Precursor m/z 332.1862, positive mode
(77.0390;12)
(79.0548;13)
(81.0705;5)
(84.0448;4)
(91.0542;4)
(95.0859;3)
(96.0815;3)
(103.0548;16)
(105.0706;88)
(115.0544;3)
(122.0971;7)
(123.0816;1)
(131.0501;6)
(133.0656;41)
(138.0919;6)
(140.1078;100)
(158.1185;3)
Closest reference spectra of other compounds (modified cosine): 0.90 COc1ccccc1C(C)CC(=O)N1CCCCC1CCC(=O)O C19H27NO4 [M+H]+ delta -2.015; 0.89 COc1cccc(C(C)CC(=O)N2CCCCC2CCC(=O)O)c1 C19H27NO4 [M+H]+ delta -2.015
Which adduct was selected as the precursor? [M+H]+
Which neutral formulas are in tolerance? C14H28F3NO2S (-1.1 ppm), C19H25NO4 (+1.7 ppm), C17H24F3NO2 (+9.1 ppm); 27 CHNOPSFCl formulas within 10 ppm
What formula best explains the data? C19H25NO4
Canonical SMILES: O=C(O)CCC1CCCCN1C(=O)CC1CCOc2ccccc21
Which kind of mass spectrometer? Bruker timsTOF Pro 2
Energy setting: 60 eV
Collision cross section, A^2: 174.6
